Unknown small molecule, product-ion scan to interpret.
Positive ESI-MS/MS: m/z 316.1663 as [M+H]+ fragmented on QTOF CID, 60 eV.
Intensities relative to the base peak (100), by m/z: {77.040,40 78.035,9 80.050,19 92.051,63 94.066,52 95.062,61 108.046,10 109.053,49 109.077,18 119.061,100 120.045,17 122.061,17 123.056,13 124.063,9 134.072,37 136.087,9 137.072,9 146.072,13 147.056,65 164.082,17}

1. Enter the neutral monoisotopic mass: 315.1583
2. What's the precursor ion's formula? C17H22N3O3+
3. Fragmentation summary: 147.056 C8H7N2O+; 95.062 C5H7N2+; 92.051 C6H6N+
4. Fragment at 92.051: C6H6N+
5. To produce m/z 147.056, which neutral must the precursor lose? C9H15NO2
6. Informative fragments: 77.040 = phenyl
7. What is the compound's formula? C17H21N3O3
8. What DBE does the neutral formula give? 9
9. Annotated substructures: amide, benzene ring
10. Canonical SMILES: CCCCC(=O)Nc1ccc(OCc2noc(C3CC3)n2)cc1
